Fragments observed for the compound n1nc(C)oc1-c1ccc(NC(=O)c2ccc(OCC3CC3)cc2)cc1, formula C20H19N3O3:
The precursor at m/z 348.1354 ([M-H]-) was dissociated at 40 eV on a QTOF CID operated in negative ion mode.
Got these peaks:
- 158.036;4 C8H4N3O-
- 222.068;8
- 235.051;100
- 236.059;56
- 250.062;5 C14H8N3O2-
- 291.114;45
- 292.072;46 C16H10N3O3-
- 292.112;3
